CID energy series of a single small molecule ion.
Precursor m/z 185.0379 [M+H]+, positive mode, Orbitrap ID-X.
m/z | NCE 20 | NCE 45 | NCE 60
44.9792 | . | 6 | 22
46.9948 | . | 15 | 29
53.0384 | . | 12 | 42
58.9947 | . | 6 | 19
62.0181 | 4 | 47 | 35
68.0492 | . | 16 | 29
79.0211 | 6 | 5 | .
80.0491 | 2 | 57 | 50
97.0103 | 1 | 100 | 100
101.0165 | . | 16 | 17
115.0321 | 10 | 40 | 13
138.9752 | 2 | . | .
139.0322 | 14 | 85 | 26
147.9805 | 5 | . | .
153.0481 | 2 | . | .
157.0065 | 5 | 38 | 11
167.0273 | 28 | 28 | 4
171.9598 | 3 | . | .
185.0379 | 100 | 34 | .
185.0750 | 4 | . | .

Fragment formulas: 167.0273 C7H7N2OS+; 157.0065 C5H5N2O2S+; 139.0322 C6H7N2S+; 115.0321 C4H7N2S+; 101.0165 C3H5N2S+
Chemical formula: C7H8N2O2S
Enter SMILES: Nc1nc(C2CC2)c(C(=O)O)s1
